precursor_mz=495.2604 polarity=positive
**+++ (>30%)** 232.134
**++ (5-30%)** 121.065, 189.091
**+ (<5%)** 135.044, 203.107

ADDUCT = [M+H]+
CANDIDATE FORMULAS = C27H34N4O5 (+0.4 ppm), C15H34F4N10O2S (+1.7 ppm), C20H39FN6O3S2 (+4.5 ppm); 98 CHNOPSFCl formulas within 5 ppm
FORMULA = C27H34N4O5
SMILES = COc1ccc(C(=O)C2CCN(CC(=O)N(Cc3nc4c(c(=O)[nH]3)COCC4)CC3CC3)CC2)cc1
NAME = NVP-TNKS656
INSTRUMENT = Orbitrap ID-X
COLLISION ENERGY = NCE 45%
